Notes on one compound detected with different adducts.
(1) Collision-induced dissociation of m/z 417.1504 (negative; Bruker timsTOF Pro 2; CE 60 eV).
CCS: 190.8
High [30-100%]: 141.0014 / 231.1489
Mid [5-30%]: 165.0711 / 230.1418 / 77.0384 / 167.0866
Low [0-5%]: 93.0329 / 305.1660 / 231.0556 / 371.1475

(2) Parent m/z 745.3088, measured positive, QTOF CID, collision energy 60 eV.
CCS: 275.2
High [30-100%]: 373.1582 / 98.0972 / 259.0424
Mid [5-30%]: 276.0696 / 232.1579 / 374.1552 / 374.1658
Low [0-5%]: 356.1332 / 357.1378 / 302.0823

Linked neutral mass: 372.1522 from 417.1504 as [M+HCOO]-, 372.1508 from 745.3088 as [2M+H]+
{"formula": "C20H24N2O3S", "fragments": "from the [M+HCOO]- precursor, 371.1475 C20H23N2O3S-, 141.0014 C6H5O2S-", "smiles": "CC1CC(NC(=O)c2cccc(CS(=O)(=O)c3ccccc3)c2)CCN1", "name": "3-[(benzenesulfonyl)methyl]-N-(2-methylpiperidin-4-yl)benzamide"}
